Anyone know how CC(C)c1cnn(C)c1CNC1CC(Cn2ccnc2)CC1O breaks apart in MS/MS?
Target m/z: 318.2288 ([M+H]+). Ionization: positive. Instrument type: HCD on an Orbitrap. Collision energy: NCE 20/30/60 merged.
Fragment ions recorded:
55.0540 15
56.0492 2
69.0444 11
83.0600 7
95.0601 27
97.0757 6
109.0757 11
137.1070 100
194.1286 3
250.1915 7
318.2289 60
